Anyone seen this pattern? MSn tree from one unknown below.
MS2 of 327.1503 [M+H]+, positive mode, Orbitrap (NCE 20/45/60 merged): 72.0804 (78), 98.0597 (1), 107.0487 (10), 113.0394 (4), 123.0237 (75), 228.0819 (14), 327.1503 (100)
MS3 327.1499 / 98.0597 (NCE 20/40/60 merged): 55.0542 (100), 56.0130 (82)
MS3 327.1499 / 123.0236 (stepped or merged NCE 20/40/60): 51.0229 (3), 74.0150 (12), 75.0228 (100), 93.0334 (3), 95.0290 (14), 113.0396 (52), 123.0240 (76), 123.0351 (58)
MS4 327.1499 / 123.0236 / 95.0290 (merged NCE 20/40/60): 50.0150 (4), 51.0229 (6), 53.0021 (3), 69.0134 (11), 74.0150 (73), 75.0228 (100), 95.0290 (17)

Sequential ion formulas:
C19H20FN2O2+, minus C14H12FNO gives C5H8NO+
C19H20FN2O2+, minus C12H16N2O gives C7H4FO+, minus CO gives C6H4F+
{"formula": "C19H19FN2O2", "smiles": "O=C(Nc1ccc(CC(=O)N2CCCC2)cc1)c1cccc(F)c1"}
